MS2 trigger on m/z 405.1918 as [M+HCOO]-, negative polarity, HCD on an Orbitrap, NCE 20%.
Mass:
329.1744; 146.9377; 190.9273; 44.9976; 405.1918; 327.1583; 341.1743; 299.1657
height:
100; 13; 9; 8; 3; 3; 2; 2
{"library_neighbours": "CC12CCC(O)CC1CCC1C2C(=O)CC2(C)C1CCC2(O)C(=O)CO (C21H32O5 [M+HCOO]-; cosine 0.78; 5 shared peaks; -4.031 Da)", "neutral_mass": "360.1937", "formula": "C21H28O5", "class": "Lipids and lipid-like molecules > Steroids and steroid derivatives > Hydroxysteroids", "groups": "ketone, alcohol, steroid-type tetracycle", "name": "prednisolone", "smiles": "CC12C=CC(=O)C=C1CCC1C2C(O)CC2(C)C1CCC2(O)C(=O)CO"}
